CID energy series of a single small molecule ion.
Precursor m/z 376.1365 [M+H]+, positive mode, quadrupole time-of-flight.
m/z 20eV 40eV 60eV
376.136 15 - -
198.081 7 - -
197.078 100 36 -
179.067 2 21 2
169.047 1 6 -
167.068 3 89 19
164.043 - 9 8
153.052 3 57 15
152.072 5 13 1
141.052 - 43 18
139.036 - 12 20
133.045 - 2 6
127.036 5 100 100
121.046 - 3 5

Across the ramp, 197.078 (C11H11F2O+) is the base peak at the low end and 127.036 (C7H5F2+) at the high end.
MolecularFormula: C20H19F2NO4. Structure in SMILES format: O=C(Nc1cccc2c1OCCO2)C1(c2ccc(F)cc2F)CCOCC1.
